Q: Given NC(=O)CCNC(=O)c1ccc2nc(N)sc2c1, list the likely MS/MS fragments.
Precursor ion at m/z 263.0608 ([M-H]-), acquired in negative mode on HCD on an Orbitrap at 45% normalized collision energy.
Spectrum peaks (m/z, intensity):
m/z (Th)  height    annotation
-----------------------------
41.998    66.8      CNO-
124.023   24.8
137.018   37.3
149.018   28.9      C7H5N2S-
165.013   91.2
178.021   36.7      C8H6N2OS-
192.024   100.0     C8H6N3OS-
193.045   96.2      C9H9N2OS-
